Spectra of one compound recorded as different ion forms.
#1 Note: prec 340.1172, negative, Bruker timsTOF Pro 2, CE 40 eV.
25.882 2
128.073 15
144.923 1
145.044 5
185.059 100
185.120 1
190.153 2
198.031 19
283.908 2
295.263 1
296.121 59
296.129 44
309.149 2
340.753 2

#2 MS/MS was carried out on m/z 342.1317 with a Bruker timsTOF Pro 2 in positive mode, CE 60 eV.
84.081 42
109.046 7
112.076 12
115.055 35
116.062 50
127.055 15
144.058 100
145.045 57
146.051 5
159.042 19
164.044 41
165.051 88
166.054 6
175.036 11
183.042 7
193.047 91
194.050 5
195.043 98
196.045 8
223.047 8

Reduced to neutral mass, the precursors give 341.1245 from 340.1172 as [M-H]-; 341.1244 from 342.1317 as [M+H]+.
1. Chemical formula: C17H18F3NO3
2. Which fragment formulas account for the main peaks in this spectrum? from the [M-H]- precursor, 296.129 C16H17F3NO-, 198.031 C10H5F3O-, 185.059 C10H8F3-, 128.073 C6H10NO2-
3. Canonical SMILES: O=C(O)C1CCCN(C(=O)C2CC2c2cccc(C(F)(F)F)c2)C1
